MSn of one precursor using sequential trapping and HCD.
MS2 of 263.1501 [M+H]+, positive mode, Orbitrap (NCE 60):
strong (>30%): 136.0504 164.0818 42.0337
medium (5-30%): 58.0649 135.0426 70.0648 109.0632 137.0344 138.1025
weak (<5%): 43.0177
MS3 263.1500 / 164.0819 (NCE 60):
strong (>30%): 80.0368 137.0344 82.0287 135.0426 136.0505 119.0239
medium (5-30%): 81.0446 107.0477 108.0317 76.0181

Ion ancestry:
C13H19N4O2+, minus C5H9NO gives C8H10N3O+
Q: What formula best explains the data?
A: C13H18N4O2
Q: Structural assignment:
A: c1nc(N(CC)C(C)=O)ccc1NC(=O)NC1CC1
